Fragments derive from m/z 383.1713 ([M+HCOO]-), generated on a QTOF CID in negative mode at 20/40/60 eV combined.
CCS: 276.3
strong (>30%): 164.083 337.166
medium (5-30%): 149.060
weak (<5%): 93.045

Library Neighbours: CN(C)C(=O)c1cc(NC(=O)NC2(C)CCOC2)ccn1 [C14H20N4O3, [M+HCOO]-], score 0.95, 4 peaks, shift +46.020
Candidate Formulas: C14H23ClN8 (-1.0 ppm), C16H28F2O3S (+1.1 ppm), C19H30OS2 (-2.1 ppm), C19H22N4O2 (-3.5 ppm); 37 CHNOPSFCl formulas within 10 ppm
Formula: C19H22N4O2
Neutral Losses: CH2O2 (formic acid from the adduct) to 337.166
Smiles: CN(C)C(=O)c1cc(NC(=O)NCc2ccc(C3CC3)cc2)ccn1
